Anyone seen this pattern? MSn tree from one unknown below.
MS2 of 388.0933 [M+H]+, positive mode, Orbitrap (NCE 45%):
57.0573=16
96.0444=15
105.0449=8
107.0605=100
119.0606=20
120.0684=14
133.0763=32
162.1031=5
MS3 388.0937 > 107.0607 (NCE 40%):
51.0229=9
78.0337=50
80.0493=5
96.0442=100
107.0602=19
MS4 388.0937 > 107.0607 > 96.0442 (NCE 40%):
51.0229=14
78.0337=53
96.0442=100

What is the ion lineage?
C16H17F3N3O3S+ -(C10H10F3NO3S)-> C6H7N2+
formula	C16H16F3N3O3S
smiles	CN(C1CN(c2ccccn2)C1)S(=O)(=O)c1ccccc1OC(F)(F)F
